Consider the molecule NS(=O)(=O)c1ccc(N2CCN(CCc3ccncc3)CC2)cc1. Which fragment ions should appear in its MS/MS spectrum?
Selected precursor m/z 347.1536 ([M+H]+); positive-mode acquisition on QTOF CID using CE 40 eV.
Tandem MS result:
70.066 30 C4H8N+
106.066 22 C7H8N+
174.116 24 C11H14N2+
183.023 20
199.054 14 C8H11N2O2S+
211.054 94
239.073 33 C10H13N3O2S+
254.096 100 C11H16N3O2S+
